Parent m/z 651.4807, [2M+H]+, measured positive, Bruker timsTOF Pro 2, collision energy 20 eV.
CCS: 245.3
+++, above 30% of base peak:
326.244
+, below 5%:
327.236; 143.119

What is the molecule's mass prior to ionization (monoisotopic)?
325.2365
Empirical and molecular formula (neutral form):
C17H31N3O3
What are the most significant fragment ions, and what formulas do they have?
326.244 C17H32N3O3+
Annotated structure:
CC(=O)N1CCC(NC(=O)NCC2(C(C)CCO)CCC2)CC1
